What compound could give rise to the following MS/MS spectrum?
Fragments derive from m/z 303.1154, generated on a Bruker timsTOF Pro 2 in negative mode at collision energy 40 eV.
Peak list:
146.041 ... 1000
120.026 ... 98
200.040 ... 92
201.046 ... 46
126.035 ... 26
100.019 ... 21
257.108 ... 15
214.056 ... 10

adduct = [M-H]-
neutral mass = 304.1223
precursor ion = C16H16FN2O3-
fragments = 201.046 C11H6FN2O-, 200.040 C11H5FN2O-, 146.041 C9H5FN-
formula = C16H17FN2O3
rdbe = 9
groups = carboxylic acid, amide, benzene ring, pyridine, aryl fluoride
smiles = CC(C)CC(NC(=O)c1ccc(F)c2ccncc12)C(=O)O
